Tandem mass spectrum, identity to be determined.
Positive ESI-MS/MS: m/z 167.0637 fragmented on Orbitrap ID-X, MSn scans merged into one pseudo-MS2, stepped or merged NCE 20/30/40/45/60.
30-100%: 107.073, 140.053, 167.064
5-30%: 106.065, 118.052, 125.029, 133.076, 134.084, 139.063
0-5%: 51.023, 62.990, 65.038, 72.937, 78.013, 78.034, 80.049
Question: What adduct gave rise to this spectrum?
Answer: [M+H]+
Question: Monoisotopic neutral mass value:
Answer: 166.0565
Question: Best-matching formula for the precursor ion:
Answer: C8H11N2S+
Question: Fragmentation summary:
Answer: 134.084 C8H10N2+, 133.076 C8H9N2+, 118.052 C7H6N2+, 107.073 C7H9N+, 106.065 C7H8N+, 78.034 C5H4N+
Question: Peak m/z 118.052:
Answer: C7H6N2+
Question: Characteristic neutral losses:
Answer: H2S (hydrogen sulfide) to 133.076
Question: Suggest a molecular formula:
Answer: C8H10N2S
Question: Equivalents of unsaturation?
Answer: 5
Question: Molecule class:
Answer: Organoheterocyclic compounds / Pyridines and derivatives
Question: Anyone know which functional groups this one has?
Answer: thiol, pyridine
Question: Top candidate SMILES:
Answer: CCc1cc(C(=N)S)ccn1
Question: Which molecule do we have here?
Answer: ethionamide
